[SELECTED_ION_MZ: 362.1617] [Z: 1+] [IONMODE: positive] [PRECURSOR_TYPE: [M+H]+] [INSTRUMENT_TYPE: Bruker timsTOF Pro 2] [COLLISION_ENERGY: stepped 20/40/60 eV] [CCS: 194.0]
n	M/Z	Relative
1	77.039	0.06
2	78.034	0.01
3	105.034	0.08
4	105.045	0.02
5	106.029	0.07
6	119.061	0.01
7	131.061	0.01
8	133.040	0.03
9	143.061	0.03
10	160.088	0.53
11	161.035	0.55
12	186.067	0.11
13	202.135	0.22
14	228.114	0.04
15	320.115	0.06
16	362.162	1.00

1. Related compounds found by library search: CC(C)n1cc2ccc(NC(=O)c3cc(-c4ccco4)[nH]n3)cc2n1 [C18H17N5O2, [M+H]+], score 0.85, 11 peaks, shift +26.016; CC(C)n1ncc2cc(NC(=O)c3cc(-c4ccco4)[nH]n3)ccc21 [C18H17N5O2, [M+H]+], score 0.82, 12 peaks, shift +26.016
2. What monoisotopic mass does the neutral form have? 361.1539
3. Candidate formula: C20H19N5O2
4. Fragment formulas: 202.135 C12H16N3+; 186.067 C10H8N3O+; 161.035 C8H5N2O2+; 160.088 C9H10N3+; 105.034 C7H5O+
5. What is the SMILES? CCCn1ccnc1-c1cccc(NC(=O)c2cc(-c3ccco3)[nH]n2)c1
